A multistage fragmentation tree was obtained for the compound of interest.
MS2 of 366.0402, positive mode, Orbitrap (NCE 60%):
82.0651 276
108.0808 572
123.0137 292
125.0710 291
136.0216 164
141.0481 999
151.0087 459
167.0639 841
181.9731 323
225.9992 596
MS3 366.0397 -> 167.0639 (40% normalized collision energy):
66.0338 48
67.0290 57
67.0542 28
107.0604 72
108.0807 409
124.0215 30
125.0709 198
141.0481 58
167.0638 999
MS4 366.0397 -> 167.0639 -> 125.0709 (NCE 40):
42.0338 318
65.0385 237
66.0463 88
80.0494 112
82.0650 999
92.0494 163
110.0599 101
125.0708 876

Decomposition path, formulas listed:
C15H16N3O2S3+ -(C7H5NO2S2)-> C8H11N2S+
Which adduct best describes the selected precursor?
[M+H]+
Composition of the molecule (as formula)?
C15H15N3O2S3
Propose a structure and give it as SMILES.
Cc1cc(C)nc(SCCS(=O)(=O)c2nc3ccccc3s2)n1
